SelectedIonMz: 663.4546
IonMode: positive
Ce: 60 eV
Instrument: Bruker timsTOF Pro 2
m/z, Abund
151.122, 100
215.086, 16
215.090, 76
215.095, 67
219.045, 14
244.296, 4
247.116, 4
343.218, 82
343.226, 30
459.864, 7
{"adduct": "[2M+Na]+", "formula": "C16H28N6O", "smiles": "O=C(NCCN1CCCCC1)Nc1ncn(C2CCCCC2)n1"}
